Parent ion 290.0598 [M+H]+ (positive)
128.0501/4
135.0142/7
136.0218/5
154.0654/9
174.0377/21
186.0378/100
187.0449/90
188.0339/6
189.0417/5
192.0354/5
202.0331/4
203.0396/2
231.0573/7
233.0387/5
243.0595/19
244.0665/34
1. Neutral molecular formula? C13H11N3O3S
2. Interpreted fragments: 244.0665 C13H12N2OS+; 243.0595 C13H11N2OS+; 233.0387 C11H9N2O2S+; 231.0573 C12H11N2OS+; 187.0449 C11H9NS+; 186.0378 C11H8NS+
3. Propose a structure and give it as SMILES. C(=Cc1ccc([N+](=O)[O-])cc1)c1ncc(C(=O)NC)s1
4. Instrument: Bruker timsTOF Pro 2
5. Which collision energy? 40 eV
6. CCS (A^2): 172.4
